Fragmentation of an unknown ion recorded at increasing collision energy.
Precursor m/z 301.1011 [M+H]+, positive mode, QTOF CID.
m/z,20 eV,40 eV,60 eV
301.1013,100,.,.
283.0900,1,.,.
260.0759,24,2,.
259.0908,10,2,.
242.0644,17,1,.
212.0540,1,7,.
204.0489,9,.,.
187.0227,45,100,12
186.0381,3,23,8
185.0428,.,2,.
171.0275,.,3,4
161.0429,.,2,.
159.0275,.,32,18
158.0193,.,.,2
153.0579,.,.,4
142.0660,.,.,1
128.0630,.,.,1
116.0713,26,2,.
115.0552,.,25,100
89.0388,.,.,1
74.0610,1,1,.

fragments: 259.0908 C14H15N2OS+; 242.0644 C14H12NOS+; 187.0227 C11H7OS+; 186.0381 C11H8NS+; 159.0275 C10H7S+
formula: C16H16N2O2S
smiles: CC(=O)N1CC(NC(=O)c2cscc2-c2ccccc2)C1
